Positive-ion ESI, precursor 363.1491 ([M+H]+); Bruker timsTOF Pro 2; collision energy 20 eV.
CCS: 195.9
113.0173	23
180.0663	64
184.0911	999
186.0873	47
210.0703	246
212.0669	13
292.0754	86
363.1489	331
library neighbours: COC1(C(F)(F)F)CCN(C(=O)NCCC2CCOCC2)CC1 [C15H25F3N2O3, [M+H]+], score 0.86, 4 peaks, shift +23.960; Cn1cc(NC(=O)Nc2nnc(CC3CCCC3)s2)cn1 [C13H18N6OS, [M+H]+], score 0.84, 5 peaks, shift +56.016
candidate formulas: C17H22N4O3S (+1.6 ppm), C14H28F2O4S2 (+5.8 ppm), C15H27ClF3O2P (+8.0 ppm), C13H26Cl2F2N4O (-9.2 ppm); 93 CHNOPSFCl formulas within 10 ppm
formula: C17H22N4O3S
smiles: COC(=O)c1c(C)[nH]c(C(=O)Nc2nc(CN3CCCC3)cs2)c1C
